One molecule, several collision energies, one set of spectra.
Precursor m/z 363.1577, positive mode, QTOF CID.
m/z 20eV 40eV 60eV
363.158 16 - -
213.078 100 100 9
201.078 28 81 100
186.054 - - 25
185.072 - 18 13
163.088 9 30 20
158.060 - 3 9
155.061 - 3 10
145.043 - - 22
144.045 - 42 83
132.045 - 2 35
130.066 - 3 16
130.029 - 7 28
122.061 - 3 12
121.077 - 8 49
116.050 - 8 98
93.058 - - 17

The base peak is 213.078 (C11H9N4O+) when the collision energy is low and 201.078 (C10H9N4O+) when it is high.
State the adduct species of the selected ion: [M+H]+. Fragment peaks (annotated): 213.078 C11H9N4O+; 201.078 C10H9N4O+; 163.088 C9H11N2O+; 144.045 C9H6NO+; 132.045 C8H6NO+; 130.029 C8H4NO+; 122.061 C7H8NO+; 121.077 C7H9N2+. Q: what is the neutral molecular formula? C19H18N6O2. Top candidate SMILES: CC(=O)Nc1ccc(NCc2nnc3n(C)c(=O)c4ccccc4n23)cc1.
